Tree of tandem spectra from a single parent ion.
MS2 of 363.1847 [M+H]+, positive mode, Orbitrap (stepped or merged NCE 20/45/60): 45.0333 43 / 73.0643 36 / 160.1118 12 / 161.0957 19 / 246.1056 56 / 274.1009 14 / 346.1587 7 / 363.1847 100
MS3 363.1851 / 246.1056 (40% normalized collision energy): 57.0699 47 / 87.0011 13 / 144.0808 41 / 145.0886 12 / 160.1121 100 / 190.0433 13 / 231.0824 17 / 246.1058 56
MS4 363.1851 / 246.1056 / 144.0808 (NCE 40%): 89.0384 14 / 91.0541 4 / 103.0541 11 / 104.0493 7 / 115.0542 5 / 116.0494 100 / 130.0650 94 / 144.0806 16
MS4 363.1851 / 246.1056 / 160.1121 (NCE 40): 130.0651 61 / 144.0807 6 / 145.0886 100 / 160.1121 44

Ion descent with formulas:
C18H27N4O2S+, minus C5H11NO2 gives C13H16N3S+
{"formula": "C18H26N4O2S", "smiles": "COCCCn1c(SCC(N)=O)nnc1-c1ccc(C(C)(C)C)cc1"}
